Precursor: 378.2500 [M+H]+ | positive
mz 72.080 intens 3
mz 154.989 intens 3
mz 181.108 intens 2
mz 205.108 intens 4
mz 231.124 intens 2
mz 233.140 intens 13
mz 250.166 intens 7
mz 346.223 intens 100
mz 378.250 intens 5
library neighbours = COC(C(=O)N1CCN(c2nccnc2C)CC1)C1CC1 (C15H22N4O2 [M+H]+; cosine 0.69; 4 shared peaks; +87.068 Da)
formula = C19H31N5O3
fragments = 346.223 C18H28N5O2+, 250.166 C12H20N5O+, 233.140 C12H17N4O+, 205.108 C10H13N4O+
groups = amide, methoxy, secondary amine, pyrrolidine, pyrimidine
smiles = n1c(C(=O)NC)nc(C)c(C)c1N1CCC(NCC2(OC)CCOCC2)C1
instrument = Orbitrap ID-X
collision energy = NCE 30
